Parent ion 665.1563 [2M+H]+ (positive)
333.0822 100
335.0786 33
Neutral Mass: 332.0739
Formula: C14H15ClF2N2O3
Rdbe: 7
Instrument: Bruker timsTOF Pro 2
Collision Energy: 20 eV
Ccs: 226.4
